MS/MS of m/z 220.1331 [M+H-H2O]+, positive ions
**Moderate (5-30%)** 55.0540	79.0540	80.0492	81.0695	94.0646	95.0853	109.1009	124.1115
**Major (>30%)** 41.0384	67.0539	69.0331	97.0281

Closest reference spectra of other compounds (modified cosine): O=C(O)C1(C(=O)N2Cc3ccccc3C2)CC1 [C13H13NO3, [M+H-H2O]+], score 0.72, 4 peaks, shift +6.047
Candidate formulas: C13H19NO3 (-0.4 ppm), C11H21F2NS (+0.5 ppm), C8H20ClN5O (+3.2 ppm), C6H19N7OS (-3.3 ppm), C7H20N5O2P (+3.9 ppm)
Neutral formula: C13H19NO3
Equivalents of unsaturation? 5
Structural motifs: carboxylic acid, amide, pyrrolidine
Output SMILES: N1(C(=O)C2(C(=O)O)CC2)CC2CCCCC2C1
MS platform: Orbitrap ID-X
Energy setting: NCE 60
